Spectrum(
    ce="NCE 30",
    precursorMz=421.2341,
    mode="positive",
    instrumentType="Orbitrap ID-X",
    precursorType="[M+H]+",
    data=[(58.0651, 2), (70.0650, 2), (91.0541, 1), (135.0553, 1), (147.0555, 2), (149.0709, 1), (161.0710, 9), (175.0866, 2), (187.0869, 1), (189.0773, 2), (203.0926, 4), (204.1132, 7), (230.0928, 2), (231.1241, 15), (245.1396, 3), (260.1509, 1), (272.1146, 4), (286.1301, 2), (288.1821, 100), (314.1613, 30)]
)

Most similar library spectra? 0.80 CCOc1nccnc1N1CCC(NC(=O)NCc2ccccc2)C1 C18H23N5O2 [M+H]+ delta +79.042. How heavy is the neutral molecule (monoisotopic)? 420.2274. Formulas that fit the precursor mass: C23H28N6O2 (-1.3 ppm), C12H33FN8O5S (-2.5 ppm), C31H29F (+3.6 ppm); 53 CHNOPSFCl formulas within 5 ppm. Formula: C23H28N6O2. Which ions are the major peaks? 314.1613 C16H20N5O2+; 288.1821 C15H22N5O+; 272.1146 C13H14N5O2+; 245.1396 C13H17N4O+; 231.1241 C12H15N4O+; 204.1132 C11H14N3O+; 203.0926 C10H11N4O+; 161.0710 C9H9N2O+. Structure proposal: C(NC(=O)N1CCCN(c2ncccc2-c2nc(C(C)C)no2)CC1)c1ccccc1. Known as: N-BENZYL-4-{3-[3-(PROPAN-2-YL)-1,2,4-OXADIAZOL-5-YL]PYRIDIN-2-YL}-1,4-DIAZEPANE-1-CARBOXAMIDE.
